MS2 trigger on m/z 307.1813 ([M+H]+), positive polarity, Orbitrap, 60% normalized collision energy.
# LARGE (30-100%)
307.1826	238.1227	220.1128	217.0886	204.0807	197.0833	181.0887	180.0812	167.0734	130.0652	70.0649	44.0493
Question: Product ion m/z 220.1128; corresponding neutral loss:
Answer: C4H9NO
Question: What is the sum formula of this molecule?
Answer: C20H22N2O
Question: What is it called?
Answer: Koumine
Question: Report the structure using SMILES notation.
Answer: C=CC12CN(C)C3CC14C(=Nc1ccccc14)C1CC2C3CO1
